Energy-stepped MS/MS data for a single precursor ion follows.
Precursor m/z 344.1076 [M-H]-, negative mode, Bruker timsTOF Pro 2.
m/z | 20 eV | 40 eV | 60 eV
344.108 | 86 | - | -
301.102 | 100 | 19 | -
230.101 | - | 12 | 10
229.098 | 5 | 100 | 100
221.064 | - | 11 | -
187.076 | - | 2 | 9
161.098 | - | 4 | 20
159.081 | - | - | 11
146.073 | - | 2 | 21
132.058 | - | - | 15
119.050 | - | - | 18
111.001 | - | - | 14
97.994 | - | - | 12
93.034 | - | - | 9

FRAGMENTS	301.102 C16H17N2O2S-; 161.098 C11H13O-; 159.081 C11H11O-; 119.050 C8H7O-; 111.001 C4H3N2S-
FORMULA	C17H19N3O3S
NAME	N-[4-(carbamoylmethyl)-1,3-thiazol-2-yl]-2-[5-(2-methylcyclopropyl)furan-2-yl]cyclopropane-1-carboxamide
SMILES	CC1CC1c1ccc(C2CC2C(=O)Nc2nc(CC(N)=O)cs2)o1
